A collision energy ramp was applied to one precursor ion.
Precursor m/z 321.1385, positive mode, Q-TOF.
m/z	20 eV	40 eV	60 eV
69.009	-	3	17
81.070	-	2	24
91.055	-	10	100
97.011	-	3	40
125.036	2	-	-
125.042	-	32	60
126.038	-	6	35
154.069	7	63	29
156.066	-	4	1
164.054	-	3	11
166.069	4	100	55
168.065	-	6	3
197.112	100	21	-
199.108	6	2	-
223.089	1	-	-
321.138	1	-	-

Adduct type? [M+H]+
Assigned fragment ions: 197.112 C10H17N2S+, 166.069 C9H12NS+, 164.054 C9H10NS+, 154.069 C8H12NS+, 126.038 C6H8NS+, 125.042 C7H9S+, 97.011 C5H5S+, 81.070 C6H9+
Formula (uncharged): C15H20N4O2S
Annotated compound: 3-methyl-1-(4-methyl-1,2-oxazol-3-yl)-3-[(2-methyl-4,5,6,7-tetrahydro-1,3-benzothiazol-4-yl)methyl]urea
Tentative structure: C(C1CCCc2sc(C)nc21)N(C)C(=O)Nc1nocc1C
